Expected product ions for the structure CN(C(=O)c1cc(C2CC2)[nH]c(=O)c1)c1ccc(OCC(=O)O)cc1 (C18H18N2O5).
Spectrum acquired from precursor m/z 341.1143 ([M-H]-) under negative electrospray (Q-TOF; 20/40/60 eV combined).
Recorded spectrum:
- 78.0353	2 C5H4N-
- 106.0302	5 C6H4NO-
- 133.0537	4 C8H7NO-
- 134.0250	42 C7H4NO2-
- 268.0855	59 C15H12N2O3-
- 283.1091	100 C16H15N2O3-
- 297.1241	3 C17H17N2O3-
- 341.1149	19 C18H17N2O5-
CCS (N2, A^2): 181.7
